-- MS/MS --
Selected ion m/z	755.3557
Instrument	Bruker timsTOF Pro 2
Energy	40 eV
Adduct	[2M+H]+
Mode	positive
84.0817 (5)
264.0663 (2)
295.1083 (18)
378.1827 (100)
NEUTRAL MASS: 377.1739
FORMULA: C22H23N3O3
FRAGMENTS: 378.1827 C22H24N3O3+, 295.1083 C17H15N2O3+, 84.0817 C5H10N+
DIAGNOSTIC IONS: 84.0817 = tetrahydropyridinium (piperidine type)
SMILES: CN(C(=O)c1cccc(CN2C(=O)c3ccccc3C2=O)c1)C1CCNCC1
